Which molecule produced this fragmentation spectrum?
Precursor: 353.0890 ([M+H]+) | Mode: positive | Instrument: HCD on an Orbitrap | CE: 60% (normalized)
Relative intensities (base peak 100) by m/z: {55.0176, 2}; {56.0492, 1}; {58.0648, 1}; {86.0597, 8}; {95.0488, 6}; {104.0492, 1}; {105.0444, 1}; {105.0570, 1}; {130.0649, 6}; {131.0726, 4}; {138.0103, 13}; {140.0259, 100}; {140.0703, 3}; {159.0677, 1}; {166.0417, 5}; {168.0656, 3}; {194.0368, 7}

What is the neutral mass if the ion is [M+H]+? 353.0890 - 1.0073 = 352.0817 Da.
Elemental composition C16H17ClN2O5 (-2.5 ppm, RDBE 9), picked from 59 formulas within 5 ppm.
Fragment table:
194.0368 C10H9ClNO+, loss of C6H9NO4
140.0259 C7H7ClN+, loss of C9H11NO5
138.0103 C7H5ClN+, loss of C9H13NO5
130.0649 C9H8N+, loss of C7H10ClNO5
86.0597 C4H8NO+, loss of C12H10ClNO4
Fragment-to-structure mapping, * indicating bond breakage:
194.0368 *C1CC(=O)N(c2ccccc2Cl)C1
140.0259 *CN(*)c1ccccc1Cl
138.0103 *CN(*)c1ccccc1Cl
86.0597 *NC1(*)CCOC1
It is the C16H17ClN2O5 compound drawn as O=C(NC1(C(=O)O)CCOC1)C1CC(=O)N(c2ccccc2Cl)C1.
